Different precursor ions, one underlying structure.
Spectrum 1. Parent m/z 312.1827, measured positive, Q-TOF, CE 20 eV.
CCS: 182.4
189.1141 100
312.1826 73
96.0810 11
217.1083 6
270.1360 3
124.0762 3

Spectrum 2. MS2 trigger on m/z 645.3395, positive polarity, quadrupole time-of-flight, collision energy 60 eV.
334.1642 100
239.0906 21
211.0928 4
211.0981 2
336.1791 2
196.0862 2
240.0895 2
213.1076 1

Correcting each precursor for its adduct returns 311.1754 from 312.1827 as [M+H]+, 311.1751 from 645.3395 as [2M+Na]+.
formula: C17H21N5O
fragments: from the [M+H]+ precursor, 270.1360 C14H16N5O+, 217.1083 C11H13N4O+, 189.1141 C10H13N4+, 96.0810 C6H10N+
smiles: c1cc(-c2noc(C34CCC3CNC4)n2)ncc1N1CCCC1
